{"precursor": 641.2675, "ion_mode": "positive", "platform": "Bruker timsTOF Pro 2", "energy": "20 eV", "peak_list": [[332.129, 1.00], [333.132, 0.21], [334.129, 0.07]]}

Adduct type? [2M+Na]+. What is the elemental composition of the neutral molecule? C16H23NO3S.
